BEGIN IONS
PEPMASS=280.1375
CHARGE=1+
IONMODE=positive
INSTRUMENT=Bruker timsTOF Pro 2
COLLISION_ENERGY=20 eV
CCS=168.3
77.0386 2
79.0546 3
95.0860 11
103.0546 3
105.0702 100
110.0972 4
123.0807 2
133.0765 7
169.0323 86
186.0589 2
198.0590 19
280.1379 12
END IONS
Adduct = [M+H-H2O]+
Formula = C15H23NO3S
Groups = alcohol, sulfonamide, benzene ring
Smiles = Cc1ccc(S(=O)(=O)NC2CCCCCC2O)c(C)c1
